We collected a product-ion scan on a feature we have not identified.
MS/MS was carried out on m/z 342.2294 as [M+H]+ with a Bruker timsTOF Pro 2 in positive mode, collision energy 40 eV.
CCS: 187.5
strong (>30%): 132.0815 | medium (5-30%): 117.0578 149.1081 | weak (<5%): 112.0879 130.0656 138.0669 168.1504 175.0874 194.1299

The [M+H]+ assignment implies a neutral mass of 342.2294 - 1.0073 = 341.2221 Da.
Tolerance 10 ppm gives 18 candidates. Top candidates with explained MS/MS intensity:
C19H27N5O +1.7 ppm, 100%
C16H28FN5O2 -1.7 ppm, 97%
C17H32N3O2P -3.2 ppm, 97%
C16H31N5OS -8.2 ppm, 97%
Equal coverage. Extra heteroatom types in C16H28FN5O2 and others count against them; C19H27N5O stands (+1.7 ppm, RDBE 9).
Fragment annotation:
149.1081 C9H13N2+, loss of C10H15N3O
138.0669 C6H8N3O+, loss of C13H20N2
132.0815 C9H10N+, loss of C10H18N4O
117.0578 C8H7N+, loss of C11H21N4O
Interpreted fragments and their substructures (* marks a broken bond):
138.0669 *C(=O)Nc1cnn(*)c1CC
132.0815 *C1CCCc2cccnc21
117.0578 *CCCc1cccnc1*
ID: CCc1c(NC(=O)NC2CCCc3cccnc32)cnn1CC(C)C  FORMULA: C19H27N5O
